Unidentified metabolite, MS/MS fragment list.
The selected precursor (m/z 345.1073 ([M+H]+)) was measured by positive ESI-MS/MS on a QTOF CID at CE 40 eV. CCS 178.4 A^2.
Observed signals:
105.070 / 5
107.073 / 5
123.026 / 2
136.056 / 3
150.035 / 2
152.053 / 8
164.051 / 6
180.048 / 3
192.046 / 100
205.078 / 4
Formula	C18H17FN2O2S
Smiles	CSc1cccc(N(C)C(=O)c2cc3c(cc2F)NC(=O)CC3)c1
